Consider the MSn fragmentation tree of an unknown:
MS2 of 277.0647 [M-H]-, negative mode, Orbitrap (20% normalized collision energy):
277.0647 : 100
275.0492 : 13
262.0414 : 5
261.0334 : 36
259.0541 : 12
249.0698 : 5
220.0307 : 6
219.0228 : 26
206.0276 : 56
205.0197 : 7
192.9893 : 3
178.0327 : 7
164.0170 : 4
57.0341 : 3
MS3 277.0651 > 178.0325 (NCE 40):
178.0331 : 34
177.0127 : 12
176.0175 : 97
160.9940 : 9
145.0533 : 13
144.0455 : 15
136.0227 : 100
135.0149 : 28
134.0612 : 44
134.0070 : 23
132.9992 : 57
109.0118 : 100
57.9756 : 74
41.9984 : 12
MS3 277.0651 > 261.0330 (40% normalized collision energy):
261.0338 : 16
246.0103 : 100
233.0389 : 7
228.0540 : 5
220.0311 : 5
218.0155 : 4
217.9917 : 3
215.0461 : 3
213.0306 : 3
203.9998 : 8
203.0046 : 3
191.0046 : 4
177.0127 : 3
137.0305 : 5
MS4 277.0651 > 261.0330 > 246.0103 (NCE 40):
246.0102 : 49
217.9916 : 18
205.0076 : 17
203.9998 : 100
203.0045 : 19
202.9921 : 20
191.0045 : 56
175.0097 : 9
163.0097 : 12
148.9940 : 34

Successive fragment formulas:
C13H13N2O3S- -(C4H5NO2)-> C9H8NOS-
C13H13N2O3S- -(CH4)-> C12H9N2O3S- -(CH3)-> C11H6N2O3S-
Q: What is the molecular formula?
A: C13H14N2O3S
Q: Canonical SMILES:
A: CC1(O)CN(C(=O)c2ccc3c(c2)NC(=O)CS3)C1
